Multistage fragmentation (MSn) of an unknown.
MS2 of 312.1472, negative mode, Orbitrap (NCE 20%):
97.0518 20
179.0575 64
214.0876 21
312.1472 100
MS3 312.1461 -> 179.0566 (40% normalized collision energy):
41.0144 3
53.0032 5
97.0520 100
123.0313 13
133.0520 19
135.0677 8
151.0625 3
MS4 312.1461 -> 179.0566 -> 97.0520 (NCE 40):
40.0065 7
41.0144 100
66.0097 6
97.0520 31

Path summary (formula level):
C16H18N5O2- -(C9H11N)-> C7H7N4O2- -(C4H2O2)-> C3H5N4-
ADDUCT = [M-H]-
FORMULA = C16H19N5O2
SMILES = CCc1ccccc1N1CC(C(=O)Nc2n[nH]c(C)n2)CC1=O
